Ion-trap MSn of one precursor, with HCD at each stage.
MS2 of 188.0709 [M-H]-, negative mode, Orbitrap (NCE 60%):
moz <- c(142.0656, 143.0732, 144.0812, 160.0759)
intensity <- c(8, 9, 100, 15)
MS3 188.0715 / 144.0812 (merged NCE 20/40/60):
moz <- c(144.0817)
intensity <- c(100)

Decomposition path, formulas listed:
C11H10NO2-, minus CO2 gives C10H10N-
Formula	C11H11NO2
Smiles	Cc1ccc2[nH]c(C(=O)O)c(C)c2c1
